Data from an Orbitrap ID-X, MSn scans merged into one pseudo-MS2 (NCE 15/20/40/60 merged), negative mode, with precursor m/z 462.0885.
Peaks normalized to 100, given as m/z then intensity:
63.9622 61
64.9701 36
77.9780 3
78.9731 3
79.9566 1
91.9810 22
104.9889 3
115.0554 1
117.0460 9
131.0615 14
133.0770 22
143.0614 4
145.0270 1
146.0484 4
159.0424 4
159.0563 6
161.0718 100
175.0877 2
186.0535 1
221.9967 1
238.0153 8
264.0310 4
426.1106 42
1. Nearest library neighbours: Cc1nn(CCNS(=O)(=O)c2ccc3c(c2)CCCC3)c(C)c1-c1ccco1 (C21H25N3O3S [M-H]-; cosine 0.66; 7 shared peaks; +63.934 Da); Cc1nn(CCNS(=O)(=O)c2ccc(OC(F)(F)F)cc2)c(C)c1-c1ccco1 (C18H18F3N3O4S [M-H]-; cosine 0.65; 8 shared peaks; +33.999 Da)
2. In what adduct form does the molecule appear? [M+Cl]-
3. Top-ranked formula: C19H20F3N3O3S
4. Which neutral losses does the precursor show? ClH (hydrogen chloride) to 426.1106
5. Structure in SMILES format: Cc1nn(CCNS(=O)(=O)Cc2ccc(C(F)(F)F)cc2)c(C)c1-c1ccco1
